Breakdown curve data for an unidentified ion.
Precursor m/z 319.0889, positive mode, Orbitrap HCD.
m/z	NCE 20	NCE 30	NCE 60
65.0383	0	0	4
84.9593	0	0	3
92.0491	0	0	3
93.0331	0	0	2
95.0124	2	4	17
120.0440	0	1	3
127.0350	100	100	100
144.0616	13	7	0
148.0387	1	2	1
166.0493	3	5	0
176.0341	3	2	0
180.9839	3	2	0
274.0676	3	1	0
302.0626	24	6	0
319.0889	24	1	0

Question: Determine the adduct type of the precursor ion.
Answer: [M+H]+
Question: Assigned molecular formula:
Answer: C16H12F2N2O3
Question: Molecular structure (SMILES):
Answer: O=C(Cc1cc(-c2ccco2)on1)NCc1c(F)cccc1F
